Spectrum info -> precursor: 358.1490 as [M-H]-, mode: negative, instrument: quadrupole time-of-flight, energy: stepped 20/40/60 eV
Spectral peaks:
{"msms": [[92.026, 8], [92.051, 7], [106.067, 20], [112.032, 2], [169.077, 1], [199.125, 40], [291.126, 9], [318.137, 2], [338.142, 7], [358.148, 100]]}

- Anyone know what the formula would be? C18H19F2N5O
- Structure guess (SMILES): CCCc1c(C(=O)Nc2cnn(C(F)F)c2)cnn1-c1ccc(C)cc1
